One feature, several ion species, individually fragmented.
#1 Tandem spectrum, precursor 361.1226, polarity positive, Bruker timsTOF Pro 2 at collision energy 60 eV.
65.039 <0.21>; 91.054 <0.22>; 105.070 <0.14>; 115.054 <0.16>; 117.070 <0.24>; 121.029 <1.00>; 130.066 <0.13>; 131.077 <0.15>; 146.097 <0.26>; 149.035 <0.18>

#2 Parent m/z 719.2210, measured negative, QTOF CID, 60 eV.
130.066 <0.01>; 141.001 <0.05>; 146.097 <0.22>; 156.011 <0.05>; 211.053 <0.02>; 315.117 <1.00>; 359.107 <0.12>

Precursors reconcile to 360.1153 from 361.1226 as [M+H]+; 360.1141 from 719.2210 as [2M-H]-.
FORMULA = C18H20N2O4S
FRAGMENTS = from the [M+H]+ precursor, 146.097 C10H12N+; 121.029 C7H5O2+; 117.070 C9H9+; 91.054 C7H7+; 65.039 C5H5+
SMILES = O=C(O)c1ccc(S(=O)(=O)NCCN2CCc3ccccc3C2)cc1
NAME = 4-{[2-(1,2,3,4-tetrahydroisoquinolin-2-yl)ethyl]sulfamoyl}benzoic acid
